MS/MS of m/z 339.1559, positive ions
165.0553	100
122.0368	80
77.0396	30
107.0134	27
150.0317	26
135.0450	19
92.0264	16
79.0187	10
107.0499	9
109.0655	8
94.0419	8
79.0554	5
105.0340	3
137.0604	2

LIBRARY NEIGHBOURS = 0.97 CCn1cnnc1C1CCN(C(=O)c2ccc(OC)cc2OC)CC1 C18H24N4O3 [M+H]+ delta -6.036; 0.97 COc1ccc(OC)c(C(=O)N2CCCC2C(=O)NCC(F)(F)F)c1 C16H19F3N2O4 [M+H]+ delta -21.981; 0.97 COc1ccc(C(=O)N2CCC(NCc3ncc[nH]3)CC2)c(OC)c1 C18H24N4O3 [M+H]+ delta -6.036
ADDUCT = [M+H]+
FORMULA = C16H22N2O6
FRAGMENTS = 165.0553 C9H9O3+, 135.0450 C8H7O2+, 122.0368 C7H6O2+, 92.0264 C6H4O+, 77.0396 C6H5+
SMILES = COc1ccc(C(=O)N2CC(O)C(N(C)CC(=O)O)C2)c(OC)c1
INSTRUMENT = Bruker timsTOF Pro 2
COLLISION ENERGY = 60 eV
CCS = 177.4
